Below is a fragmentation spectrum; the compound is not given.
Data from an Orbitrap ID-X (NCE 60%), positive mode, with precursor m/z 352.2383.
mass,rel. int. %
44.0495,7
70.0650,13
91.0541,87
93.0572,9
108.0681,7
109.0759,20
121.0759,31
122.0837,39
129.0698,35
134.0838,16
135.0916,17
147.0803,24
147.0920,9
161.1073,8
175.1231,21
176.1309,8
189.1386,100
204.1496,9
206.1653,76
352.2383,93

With [M+H]+ as the ion type, we get M = 352.2383 - 1.0073 = 351.2310.
At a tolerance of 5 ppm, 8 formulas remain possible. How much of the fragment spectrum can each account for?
C22H29N3O -0.1 ppm, 100%
C12H27F2N9O +1.0 ppm, 22%
C19H30FN3O2 -3.4 ppm, 100%
C15H26FN9 +4.3 ppm, 95%
C20H34NO2P -4.8 ppm, 33%
Coverage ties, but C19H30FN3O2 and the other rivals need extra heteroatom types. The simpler C22H29N3O is right (-0.1 ppm; RDBE 10).
MS2 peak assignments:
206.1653 C12H20N3+, loss of C10H10O
189.1386 C12H17N2+, loss of C10H13NO
175.1231 C11H15N2+, loss of C11H15NO
147.0803 C10H11O+, loss of C12H19N3
129.0698 C10H9+, loss of C12H21N3O
122.0837 C7H10N2+, loss of C15H20NO
121.0759 C7H9N2+, loss of C15H21NO
109.0759 C6H9N2+, loss of C16H21NO
91.0541 C7H7+, loss of C15H23N3O; benzyl/tropylium
Substructure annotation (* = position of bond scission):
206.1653 *NCC1CCN(c2ccnc(C)c2)CC1
189.1386 *CC1CCN(c2ccnc(C)c2)CC1
175.1231 *C1CCN(c2ccnc(C)c2)CC1
147.0803 *C(=O)CCCc1ccccc1
Match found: C22H29N3O / Cc1cc(N2CCC(CNC(=O)CCCc3ccccc3)CC2)ccn1
